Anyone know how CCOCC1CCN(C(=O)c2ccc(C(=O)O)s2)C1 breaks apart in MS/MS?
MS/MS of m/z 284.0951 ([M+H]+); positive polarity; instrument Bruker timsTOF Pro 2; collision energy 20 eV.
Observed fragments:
m/z: 110.9906 Int.: 8, m/z: 130.1234 Int.: 3, m/z: 154.9803 Int.: 100, m/z: 238.0537 Int.: 28, m/z: 284.0958 Int.: 98
Collision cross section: 162.1
